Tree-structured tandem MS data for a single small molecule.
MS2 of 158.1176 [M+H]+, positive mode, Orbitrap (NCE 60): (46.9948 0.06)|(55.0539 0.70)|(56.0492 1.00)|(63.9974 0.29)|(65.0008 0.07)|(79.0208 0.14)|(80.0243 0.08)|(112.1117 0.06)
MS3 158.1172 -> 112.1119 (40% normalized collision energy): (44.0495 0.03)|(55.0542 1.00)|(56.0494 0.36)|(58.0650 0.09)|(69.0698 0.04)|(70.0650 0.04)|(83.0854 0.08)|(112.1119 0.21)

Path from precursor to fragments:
C8H16NO2+ -(CH2O2)-> C7H14N+
Determine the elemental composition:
C8H15NO2
In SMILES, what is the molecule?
CC1CCC(C)N1CC(=O)O
